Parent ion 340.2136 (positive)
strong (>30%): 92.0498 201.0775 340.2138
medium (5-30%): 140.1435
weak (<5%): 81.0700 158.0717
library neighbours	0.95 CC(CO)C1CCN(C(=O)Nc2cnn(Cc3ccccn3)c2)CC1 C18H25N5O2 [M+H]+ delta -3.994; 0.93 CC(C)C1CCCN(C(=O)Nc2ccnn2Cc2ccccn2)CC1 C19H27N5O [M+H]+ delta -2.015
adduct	[M+H]+
neutral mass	339.2059
candidate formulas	C11H27ClFN9 (+0.4 ppm), C16H34FNOS2 (-0.8 ppm), C19H25N5O (+1.2 ppm), C18H29NO5 (+5.2 ppm), C11H26FN7O4 (+9.7 ppm); 23 CHNOPSFCl formulas within 10 ppm
formula	C19H25N5O
smiles	C1CN(C(=O)Nc2cnn(Cc3ccccn3)c2)CC2(CCC2)C1C
name	9-methyl-N-{1-[(pyridin-2-yl)methyl]-1H-pyrazol-4-yl}-6-azaspiro[3.5]nonane-6-carboxamide
instrument	Bruker timsTOF Pro 2
collision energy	20/40/60 eV combined
ccs	186.9
